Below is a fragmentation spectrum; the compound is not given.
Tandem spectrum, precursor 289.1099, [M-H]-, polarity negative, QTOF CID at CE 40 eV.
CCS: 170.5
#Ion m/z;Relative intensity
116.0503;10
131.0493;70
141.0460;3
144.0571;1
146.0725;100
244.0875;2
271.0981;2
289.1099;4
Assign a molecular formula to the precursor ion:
C17H13N4O-
Fragment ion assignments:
146.0725 C8H8N3-; 141.0460 C9H5N2-; 116.0503 C8H6N-
Lost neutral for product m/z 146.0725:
C9H5NO
Formula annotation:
C17H14N4O
Ring/double-bond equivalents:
13
What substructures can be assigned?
amide; benzene ring; indole; imidazole
Structure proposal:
Cn1c(NC(=O)c2cccc3cc[nH]c23)nc2ccccc21
